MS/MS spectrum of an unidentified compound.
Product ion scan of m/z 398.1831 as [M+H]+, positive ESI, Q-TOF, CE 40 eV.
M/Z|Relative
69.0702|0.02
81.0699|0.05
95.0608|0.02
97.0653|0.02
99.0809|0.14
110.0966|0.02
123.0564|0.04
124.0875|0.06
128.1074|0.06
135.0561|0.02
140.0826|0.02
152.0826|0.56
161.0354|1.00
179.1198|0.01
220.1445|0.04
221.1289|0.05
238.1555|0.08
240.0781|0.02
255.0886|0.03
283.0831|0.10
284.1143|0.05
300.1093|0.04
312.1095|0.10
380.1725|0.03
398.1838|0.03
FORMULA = C20H23N5O4
GROUPS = lactam, benzene ring, imidazole
SMILES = O=C1CCC(c2noc(-c3cccc4[nH]c(=O)[nH]c34)n2)CN1CC1CCOCC1
